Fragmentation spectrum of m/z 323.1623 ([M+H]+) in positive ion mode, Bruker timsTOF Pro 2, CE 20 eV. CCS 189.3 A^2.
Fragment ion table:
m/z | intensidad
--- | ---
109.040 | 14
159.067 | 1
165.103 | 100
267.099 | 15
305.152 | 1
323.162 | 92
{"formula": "C17H18N6O", "smiles": "CCC(C)n1nc(C(=O)Nc2nc3cc(C#N)ccc3[nH]2)cc1C"}
